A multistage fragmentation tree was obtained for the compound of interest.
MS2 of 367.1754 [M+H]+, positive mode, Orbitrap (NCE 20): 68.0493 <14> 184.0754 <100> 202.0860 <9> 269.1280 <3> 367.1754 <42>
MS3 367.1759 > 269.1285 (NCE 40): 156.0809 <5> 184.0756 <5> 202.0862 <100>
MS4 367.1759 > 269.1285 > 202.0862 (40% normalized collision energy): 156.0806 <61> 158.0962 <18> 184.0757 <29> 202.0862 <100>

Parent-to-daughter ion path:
C20H23N4O3+ -(C4H6N2O)-> C16H17N2O2+
1. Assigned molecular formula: C20H22N4O3
2. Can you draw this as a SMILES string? c1(CC)nnc(C2CC(O)CN2C(=O)c2cc3ccc(C)cc3nc2C)o1
